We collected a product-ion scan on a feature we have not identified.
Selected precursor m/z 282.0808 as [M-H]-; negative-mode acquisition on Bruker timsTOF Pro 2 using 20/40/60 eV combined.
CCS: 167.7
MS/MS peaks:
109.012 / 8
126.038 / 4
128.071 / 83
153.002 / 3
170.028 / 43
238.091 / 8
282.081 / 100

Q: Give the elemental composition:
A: C13H17NO4S
Q: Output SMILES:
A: O=C(O)CC(NC(=O)CC1CCCO1)c1cccs1
